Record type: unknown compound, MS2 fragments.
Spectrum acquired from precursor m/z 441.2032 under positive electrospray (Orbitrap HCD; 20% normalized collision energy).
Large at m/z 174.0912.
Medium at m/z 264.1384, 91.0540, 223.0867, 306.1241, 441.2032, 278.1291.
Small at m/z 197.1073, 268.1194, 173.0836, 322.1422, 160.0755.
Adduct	[M+H]+
Formula	C25H24N6O2
Smiles	COc1ccc2[nH]cc(CCNC(=O)c3nnn(Cc4ccccc4)c3-n3cccc3)c2c1
